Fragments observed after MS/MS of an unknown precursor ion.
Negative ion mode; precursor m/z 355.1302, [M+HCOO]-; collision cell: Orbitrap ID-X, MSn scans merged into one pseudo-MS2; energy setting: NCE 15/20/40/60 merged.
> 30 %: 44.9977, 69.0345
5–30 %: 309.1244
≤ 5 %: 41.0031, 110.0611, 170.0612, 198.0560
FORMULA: C18H18N2O3
GROUPS: amide, benzene ring, furan
SMILES: Cc1noc(C)c1CC(=O)NCc1ccc(-c2ccoc2)cc1
